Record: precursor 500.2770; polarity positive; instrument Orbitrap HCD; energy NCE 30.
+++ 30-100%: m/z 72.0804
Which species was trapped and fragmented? [M+H]+. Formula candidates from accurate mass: C28H33N7O2 (+0.3 ppm), C22H39Cl2N9 (-1.7 ppm), C16H37N9O9 (-3.4 ppm), C20H37F4N7OS (-3.8 ppm); 73 CHNOPSFCl formulas within 5 ppm. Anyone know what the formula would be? C28H33N7O2. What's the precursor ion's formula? C28H34N7O2+. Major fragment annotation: 72.0804 C4H10N+. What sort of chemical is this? N-alkylindoles. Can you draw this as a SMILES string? C=CC(=O)Nc1cc(Nc2nccc(-c3cn(C)c4ccccc34)n2)c(OC)cc1N(C)CCN(C)C. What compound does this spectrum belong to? osimertinib.
